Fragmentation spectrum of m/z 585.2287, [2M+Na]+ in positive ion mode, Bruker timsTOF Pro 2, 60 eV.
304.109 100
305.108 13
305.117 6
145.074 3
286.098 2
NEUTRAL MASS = 281.1198
FORMULA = C13H19N3O2S
GROUPS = amide, alcohol, thioether, imidazole
SMILES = O=C(NCC1(O)CCSC1)c1cn2c(n1)CCCC2
